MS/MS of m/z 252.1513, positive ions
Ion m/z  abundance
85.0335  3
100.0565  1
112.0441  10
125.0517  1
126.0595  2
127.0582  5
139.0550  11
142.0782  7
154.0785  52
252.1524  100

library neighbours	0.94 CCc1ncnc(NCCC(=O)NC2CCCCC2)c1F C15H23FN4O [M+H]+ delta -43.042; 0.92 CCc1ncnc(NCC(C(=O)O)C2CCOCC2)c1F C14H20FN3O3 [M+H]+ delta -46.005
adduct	[M+H]+
candidate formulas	C13H18FN3O (+2.5 ppm), C12H23ClFNO (-4.8 ppm), C6H15F2N9 (+8.7 ppm); 9 CHNOPSFCl formulas within 10 ppm
formula	C13H18FN3O
fragments	154.0785 C7H9FN3+, 142.0782 C6H9FN3+, 112.0441 C5H5FN2+
rdbe	6
smiles	CCc1ncnc(N2CC3(CCOCC3)C2)c1F
name	2-(6-ethyl-5-fluoropyrimidin-4-yl)-7-oxa-2-azaspiro[3.5]nonane
instrument	Bruker timsTOF Pro 2
collision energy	20/40/60 eV combined
ccs	158.0
